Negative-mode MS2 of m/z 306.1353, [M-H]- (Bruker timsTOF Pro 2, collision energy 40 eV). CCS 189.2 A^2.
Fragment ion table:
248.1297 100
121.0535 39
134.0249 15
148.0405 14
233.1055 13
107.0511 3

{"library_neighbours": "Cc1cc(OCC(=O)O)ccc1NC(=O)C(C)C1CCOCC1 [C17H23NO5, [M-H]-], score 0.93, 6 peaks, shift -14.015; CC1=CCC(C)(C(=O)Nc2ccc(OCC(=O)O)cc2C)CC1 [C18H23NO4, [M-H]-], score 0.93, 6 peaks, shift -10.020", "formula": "C16H21NO5", "smiles": "c1c(OCC(=O)O)ccc(NC(=O)C2(C)CCCOC2)c1C", "name": "2-[3-methyl-4-(3-methyloxane-3-amido)phenoxy]acetic acid"}
